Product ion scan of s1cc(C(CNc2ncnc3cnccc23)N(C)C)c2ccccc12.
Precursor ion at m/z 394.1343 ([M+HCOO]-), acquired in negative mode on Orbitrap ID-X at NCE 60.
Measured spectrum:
{"mz": 44.998, "int": 35}
{"mz": 145.051, "int": 100}
{"mz": 158.059, "int": 93}
